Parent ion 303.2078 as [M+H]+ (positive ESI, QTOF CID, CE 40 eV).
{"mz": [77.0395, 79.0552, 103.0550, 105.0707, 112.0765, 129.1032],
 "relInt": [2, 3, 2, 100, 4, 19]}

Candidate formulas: C11H26N8S (+1.4 ppm), C18H26N2O2 (+3.6 ppm), C13H27ClN6 (+6.5 ppm); 13 CHNOPSFCl formulas within 10 ppm
Formula: C18H26N2O2
Annotate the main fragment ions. 129.1032 C6H13N2O+; 112.0765 C6H10NO+; 105.0707 C8H9+
Notable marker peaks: 77.0395 = phenyl
Note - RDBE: 7
Enter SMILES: CCC(Cc1cccc(C)c1)C(=O)N1CCOC2CNCC21
